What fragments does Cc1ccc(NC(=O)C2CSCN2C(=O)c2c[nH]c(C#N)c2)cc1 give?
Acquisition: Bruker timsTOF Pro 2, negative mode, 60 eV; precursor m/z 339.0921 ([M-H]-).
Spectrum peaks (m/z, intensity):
[
106.0664(100)
175.0881(8)
91.0301(7)
116.0252(3)
104.0511(2)
]
Ion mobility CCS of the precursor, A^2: 185.5
